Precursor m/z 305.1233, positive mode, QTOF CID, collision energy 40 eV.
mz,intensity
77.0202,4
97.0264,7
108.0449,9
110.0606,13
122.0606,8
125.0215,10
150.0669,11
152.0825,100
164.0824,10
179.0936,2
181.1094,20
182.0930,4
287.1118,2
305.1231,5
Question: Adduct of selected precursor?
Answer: [M+H]+
Question: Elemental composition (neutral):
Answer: C12H15F3N4O2
Question: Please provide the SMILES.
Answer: Nc1nc(O)cc(C2CCN(C(=O)CCC(F)(F)F)C2)n1
